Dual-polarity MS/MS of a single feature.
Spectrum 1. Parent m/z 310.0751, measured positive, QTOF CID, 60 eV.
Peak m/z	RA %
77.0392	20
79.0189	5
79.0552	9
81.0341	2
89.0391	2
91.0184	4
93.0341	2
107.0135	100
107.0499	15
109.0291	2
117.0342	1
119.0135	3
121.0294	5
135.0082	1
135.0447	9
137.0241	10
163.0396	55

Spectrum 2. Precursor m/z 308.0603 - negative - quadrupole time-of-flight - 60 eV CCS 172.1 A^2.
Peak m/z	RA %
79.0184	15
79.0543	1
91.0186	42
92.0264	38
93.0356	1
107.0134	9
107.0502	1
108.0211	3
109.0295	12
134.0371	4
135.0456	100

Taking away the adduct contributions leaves 309.0678 from 310.0751 as [M+H]+, 309.0676 from 308.0603 as [M-H]-.
Q: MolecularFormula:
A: C14H15NO5S
Q: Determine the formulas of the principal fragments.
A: from the [M+H]+ precursor, 163.0396 C9H7O3+, 137.0241 C7H5O3+, 107.0499 C7H7O+, 107.0135 C6H3O2+, 77.0392 C6H5+
Q: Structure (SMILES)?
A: O=C(NC1(C(=O)O)CCSC1)c1cccc2c1OCCO2
